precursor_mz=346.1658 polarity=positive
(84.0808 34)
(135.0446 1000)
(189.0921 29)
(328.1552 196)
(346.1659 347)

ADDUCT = [M+H]+
FORMULA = C19H23NO5
PRECURSOR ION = C19H24NO5+
RDBE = 9
SMILES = O=C(O)C1CCC(C(=O)N(Cc2ccc3c(c2)OCO3)CC2CC2)C1
INSTRUMENT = Bruker timsTOF Pro 2
COLLISION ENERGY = 20 eV
CCS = 182.5
